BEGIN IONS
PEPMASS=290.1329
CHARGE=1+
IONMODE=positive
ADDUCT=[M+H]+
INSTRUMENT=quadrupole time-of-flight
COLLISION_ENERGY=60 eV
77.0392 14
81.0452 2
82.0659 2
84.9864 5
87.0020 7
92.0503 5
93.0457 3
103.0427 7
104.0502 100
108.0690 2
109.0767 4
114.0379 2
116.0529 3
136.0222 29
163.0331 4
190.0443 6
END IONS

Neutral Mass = 289.1249
Fragments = 190.0443 C9H8N3S+; 163.0331 C8H7N2S+; 92.0503 C6H6N+; 87.0020 C2H3N2S+; 84.9864 C2HN2S+; 77.0392 C6H5+
Diagnostic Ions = 77.0392 = phenyl
Formula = C15H19N3OS
Smiles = n1sc(N2CCC(OCC)CC2)nc1-c1ccccc1
